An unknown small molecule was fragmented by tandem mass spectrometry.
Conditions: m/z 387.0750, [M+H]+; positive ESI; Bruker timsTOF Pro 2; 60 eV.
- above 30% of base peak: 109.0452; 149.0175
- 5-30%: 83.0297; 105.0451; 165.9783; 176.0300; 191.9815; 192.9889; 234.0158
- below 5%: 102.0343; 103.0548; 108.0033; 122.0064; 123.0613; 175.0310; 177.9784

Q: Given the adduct [M+H]+, what is the neutral mass? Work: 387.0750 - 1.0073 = 386.0677 Da.
Taking C18H15FN4OS2 from the 202 candidates at 10 ppm (+1.5 ppm error, RDBE 13).
Product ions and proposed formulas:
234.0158 C10H8N3S2+, loss of C8H8FNO
109.0452 C7H6F+, loss of C11H10N4OS2; fluorobenzyl
Fragment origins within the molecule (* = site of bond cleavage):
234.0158 *C(C)Sc1nnc2sc3ccccc3n12
109.0452 *Cc1ccc(F)cc1
Annotation: CC(Sc1nnc2sc3ccccc3n12)C(=O)NCc1ccc(F)cc1, C18H15FN4OS2
